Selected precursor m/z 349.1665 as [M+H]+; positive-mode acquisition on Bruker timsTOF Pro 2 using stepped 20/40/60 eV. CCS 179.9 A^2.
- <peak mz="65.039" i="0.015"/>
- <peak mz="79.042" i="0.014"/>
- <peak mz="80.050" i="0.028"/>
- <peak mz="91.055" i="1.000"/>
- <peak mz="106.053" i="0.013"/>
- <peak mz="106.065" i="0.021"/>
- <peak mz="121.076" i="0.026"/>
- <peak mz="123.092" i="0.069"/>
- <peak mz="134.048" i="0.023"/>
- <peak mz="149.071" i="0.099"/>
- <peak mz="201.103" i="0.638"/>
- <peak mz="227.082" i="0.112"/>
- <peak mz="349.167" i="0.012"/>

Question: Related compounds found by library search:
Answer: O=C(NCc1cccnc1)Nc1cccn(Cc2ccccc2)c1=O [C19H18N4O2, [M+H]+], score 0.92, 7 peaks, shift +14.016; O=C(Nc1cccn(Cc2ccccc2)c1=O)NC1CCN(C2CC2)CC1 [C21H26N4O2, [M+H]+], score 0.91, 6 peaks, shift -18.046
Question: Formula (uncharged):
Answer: C20H20N4O2
Question: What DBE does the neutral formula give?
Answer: 13
Question: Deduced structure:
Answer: CC(NC(=O)Nc1cccn(Cc2ccccc2)c1=O)c1ccncc1
